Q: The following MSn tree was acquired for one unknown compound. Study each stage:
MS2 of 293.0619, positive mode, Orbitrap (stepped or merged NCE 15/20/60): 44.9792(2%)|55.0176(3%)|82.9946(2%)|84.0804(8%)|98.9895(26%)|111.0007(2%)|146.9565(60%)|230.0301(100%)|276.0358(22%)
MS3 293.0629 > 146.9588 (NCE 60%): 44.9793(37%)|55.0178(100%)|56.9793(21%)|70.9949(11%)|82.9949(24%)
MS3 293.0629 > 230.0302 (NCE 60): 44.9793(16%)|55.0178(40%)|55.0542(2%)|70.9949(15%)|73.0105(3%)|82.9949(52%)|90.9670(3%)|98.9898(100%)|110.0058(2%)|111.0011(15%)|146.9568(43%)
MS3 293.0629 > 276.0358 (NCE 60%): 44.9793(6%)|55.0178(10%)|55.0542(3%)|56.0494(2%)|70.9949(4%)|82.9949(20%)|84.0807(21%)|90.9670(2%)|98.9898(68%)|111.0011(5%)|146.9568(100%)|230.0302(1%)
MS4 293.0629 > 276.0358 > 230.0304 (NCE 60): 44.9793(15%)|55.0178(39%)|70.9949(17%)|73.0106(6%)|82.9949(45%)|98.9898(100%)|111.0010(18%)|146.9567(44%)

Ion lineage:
C10H17N2O4S2+ -(CH5NO2)-> C9H12NO2S2+
C10H17N2O4S2+ -(H3N)-> C10H14NO4S2+ -(CH2O2)-> C9H12NO2S2+
- Adduct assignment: [M+NH4]+
- Elemental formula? C10H13NO4S2
- 2D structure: O=C(O)C1CCCCN1S(=O)(=O)c1cccs1
